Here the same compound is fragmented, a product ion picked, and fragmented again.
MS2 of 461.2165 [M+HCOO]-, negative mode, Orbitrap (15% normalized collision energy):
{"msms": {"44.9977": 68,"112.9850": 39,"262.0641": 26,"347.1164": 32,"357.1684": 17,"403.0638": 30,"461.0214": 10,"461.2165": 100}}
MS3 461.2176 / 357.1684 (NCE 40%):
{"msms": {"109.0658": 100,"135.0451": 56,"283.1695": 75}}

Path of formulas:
C25H33O8-, minus C4H8O3 gives C21H25O5-
- Identify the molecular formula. C24H32O6
- Which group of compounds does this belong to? Hydroxysteroids
- Suggested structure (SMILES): C1=CC2(C)C(=CC1=O)CCC1C2C(O)CC2(C)C1CC1OC(C)(C)OC12C(=O)CO
- State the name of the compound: Desonide
